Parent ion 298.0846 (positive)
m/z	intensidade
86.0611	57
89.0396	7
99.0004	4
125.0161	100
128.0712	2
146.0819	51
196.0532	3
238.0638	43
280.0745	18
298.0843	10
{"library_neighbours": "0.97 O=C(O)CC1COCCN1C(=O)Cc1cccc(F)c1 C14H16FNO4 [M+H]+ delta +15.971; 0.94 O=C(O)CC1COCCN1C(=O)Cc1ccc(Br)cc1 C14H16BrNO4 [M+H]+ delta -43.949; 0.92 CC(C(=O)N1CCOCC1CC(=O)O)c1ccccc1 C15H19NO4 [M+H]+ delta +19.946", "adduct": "[M+H]+", "neutral_mass": "297.0768", "candidate_formulas": "C7H15F4N3O3S (+1.0 ppm), C14H16ClNO4 (+1.8 ppm), C12H12FN3O5 (+4.1 ppm), C15H17ClFNS (+6.4 ppm), C5H15ClF3N7S (+7.7 ppm); 46 CHNOPSFCl formulas within 10 ppm", "formula": "C14H16ClNO4", "fragments": "146.0819 C6H12NO3+, 125.0161 C7H6Cl+, 86.0611 C4H8NO+", "diagnostic_ions": "125.0161 = chlorobenzyl", "name": "2-{4-[2-(4-chlorophenyl)acetyl]morpholin-3-yl}acetic acid", "smiles": "O=C(O)CC1COCCN1C(=O)Cc1ccc(Cl)cc1", "instrument": "Bruker timsTOF Pro 2", "collision_energy": "20/40/60 eV combined", "ccs": "165.5"}
